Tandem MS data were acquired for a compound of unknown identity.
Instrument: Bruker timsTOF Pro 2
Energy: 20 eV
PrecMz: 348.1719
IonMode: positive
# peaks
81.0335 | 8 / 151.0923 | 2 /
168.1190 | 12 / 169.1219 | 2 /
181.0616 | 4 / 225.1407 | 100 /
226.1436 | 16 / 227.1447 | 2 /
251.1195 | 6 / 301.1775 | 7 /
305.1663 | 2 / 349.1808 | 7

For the [M+H]+ case the neutral comes to 348.1719 - 1.0073 = 347.1646 Da.
Filtering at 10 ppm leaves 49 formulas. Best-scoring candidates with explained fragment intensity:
C18H22FN3O3 +0.3 ppm, 96%
C11H22FN9OS -1.7 ppm, 96%
C11H19F2N9O2 +4.7 ppm, 96%
In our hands C18H22FN3O3 and C11H19F2N9O2 covered the product ions equally; we went with C18H22FN3O3 (+0.3 ppm, RDBE 9).
Interpreting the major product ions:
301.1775 C17H23N3O2+, loss of CFO
251.1195 C13H16FN2O2+, loss of C5H7NO
225.1407 C12H18FN2O+, loss of C6H5NO2
181.0616 C8H9N2O3+, loss of C10H14FN
168.1190 C10H15FN+, loss of C8H8N2O3
81.0335 C5H5O+, loss of C13H18FN3O2
Annotated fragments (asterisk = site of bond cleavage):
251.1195 *C(=O)NCC(=O)NCC(C)(C)c1ccccc1F
225.1407 *NCC(=O)NCC(C)(C)c1ccccc1F
181.0616 *C(=O)CNC(=O)NCc1ccco1
168.1190 *NCC(C)(C)c1ccccc1F
Our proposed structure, c1ccoc1CNC(=O)NCC(=O)NCC(C)(C)c1ccccc1F, matches the formula C18H22FN3O3.
